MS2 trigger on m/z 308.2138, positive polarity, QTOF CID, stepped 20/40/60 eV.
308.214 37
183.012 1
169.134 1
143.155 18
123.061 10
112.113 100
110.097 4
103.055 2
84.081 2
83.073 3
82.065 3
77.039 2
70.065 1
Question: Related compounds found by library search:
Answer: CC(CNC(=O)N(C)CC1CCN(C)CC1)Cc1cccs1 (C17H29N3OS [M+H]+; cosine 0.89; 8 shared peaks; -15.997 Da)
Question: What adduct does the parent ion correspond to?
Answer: [M+H]+
Question: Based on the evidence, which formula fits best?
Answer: C17H26FN3O
Question: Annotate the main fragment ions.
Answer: 143.155 C8H19N2+; 123.061 C8H8F+; 112.113 C7H14N+; 110.097 C7H12N+
Question: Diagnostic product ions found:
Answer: 84.081 = tetrahydropyridinium (piperidine type)
Question: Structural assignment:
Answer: Cc1ccc(CNC(=O)N(C)CC2CCN(C)CC2)cc1F
